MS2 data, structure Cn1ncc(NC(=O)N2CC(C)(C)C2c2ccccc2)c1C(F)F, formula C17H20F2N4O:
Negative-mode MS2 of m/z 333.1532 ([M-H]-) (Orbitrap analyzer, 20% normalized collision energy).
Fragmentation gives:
peak_list:
  106.0406: 0.03  # C5H4N3-
  134.0355: 0.02  # C6H4N3O-
  238.0858: 0.03  # C13H10N4O-
  250.1217: 0.07
  265.1452: 0.16  # C16H17N4-
  278.1170: 0.04  # C16H14N4O-
  285.1516: 0.04  # C16H18FN4-
  293.1404: 0.19  # C17H17N4O-
  333.1527: 1.00  # C17H19F2N4O-
